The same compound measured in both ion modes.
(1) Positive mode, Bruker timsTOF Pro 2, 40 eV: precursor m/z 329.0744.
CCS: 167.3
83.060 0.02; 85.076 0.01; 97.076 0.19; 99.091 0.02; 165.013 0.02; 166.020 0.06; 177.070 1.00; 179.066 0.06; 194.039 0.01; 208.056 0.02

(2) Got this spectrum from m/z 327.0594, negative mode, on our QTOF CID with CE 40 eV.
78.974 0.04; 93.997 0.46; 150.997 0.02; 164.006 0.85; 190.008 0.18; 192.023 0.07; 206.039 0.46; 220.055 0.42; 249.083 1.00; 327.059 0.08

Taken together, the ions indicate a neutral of 328.0671 from 329.0744 as [M+H]+, 328.0667 from 327.0594 as [M-H]-.
{"formula": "C12H16N4O3S2", "fragments": "from the [M+H]+ precursor, 177.070 C6H13N2O2S+, 166.020 C7H6N2OS+, 97.076 C5H9N2+", "smiles": "CS(=O)(=O)N1CCN(Cc2nc3ccsc3c(=O)[nH]2)CC1"}
